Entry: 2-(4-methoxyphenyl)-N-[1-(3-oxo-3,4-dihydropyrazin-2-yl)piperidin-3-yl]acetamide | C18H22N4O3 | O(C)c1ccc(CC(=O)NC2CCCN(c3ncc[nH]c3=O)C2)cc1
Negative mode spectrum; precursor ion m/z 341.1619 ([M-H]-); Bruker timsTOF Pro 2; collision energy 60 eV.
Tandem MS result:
81.032  48; 81.035  22 [C5H5O-]; 82.018  24; 83.025  36; 106.043  52 [C5H4N3-]; 109.028  468; 110.036  126 [C4H4N3O-]; 122.035  100 [C5H4N3O-]; 148.051  86 [C7H6N3O-]; 176.082  57 [C9H10N3O-]; 193.109  999 [C9H13N4O-]
